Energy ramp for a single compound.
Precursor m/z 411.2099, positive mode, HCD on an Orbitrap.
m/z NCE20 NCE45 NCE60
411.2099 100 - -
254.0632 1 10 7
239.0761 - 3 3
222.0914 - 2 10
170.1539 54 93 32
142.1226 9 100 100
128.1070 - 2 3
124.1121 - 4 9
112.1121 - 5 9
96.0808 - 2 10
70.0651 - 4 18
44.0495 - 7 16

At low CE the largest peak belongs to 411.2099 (C24H31N2O2S+); by high CE, 142.1226 (C8H16NO+) is largest.
{"adduct": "[M+H]+", "formula": "C24H30N2O2S", "smiles": "c12ccc(C(C)=O)cc1N(CCCN1CCC(CCO)CC1)c1ccccc1S2", "name": "Piperacetazine"}
